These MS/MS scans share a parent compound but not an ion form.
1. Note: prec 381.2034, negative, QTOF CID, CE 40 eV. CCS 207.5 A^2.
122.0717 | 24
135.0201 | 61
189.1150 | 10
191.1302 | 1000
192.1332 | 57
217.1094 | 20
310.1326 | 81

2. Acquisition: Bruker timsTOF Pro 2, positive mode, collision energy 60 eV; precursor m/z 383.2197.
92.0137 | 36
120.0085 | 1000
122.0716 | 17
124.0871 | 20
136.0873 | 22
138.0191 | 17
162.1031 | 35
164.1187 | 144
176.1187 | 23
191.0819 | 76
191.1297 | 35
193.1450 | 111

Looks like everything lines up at 382.2107 from 381.2034 as [M-H]-; 382.2124 from 383.2197 as [M+H]+ neutral.
{"formula": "C20H26N6O2", "fragments": "from the [M-H]- precursor, 310.1326 C16H16N5O2-; 191.1302 C10H15N4-; 135.0201 C6H3N2O2-", "smiles": "O=C(c1c[nH]c(C(=O)N2CCCC2)c1)N1CCCC(c2n[nH]c(C3CC3)n2)C1"}
